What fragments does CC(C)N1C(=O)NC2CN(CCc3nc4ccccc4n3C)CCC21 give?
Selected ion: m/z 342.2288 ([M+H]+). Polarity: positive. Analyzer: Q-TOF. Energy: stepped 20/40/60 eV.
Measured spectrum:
<peaks>
  <ion moz="70.066" intensity="23" ion="C4H8N+"/>
  <ion moz="82.066" intensity="6" ion="C5H8N+"/>
  <ion moz="84.082" intensity="4" ion="C5H10N+"/>
  <ion moz="96.045" intensity="3" ion="C5H6NO+"/>
  <ion moz="98.097" intensity="3" ion="C6H12N+"/>
  <ion moz="111.056" intensity="13" ion="C5H7N2O+"/>
  <ion moz="111.092" intensity="2" ion="C6H11N2+"/>
  <ion moz="139.087" intensity="16" ion="C7H11N2O+"/>
  <ion moz="147.092" intensity="8" ion="C9H11N2+"/>
  <ion moz="153.103" intensity="4" ion="C8H13N2O+"/>
  <ion moz="196.145" intensity="100" ion="C10H18N3O+"/>
  <ion moz="342.230" intensity="90" ion="C19H28N5O+"/>
</peaks>
CCS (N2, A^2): 177.8
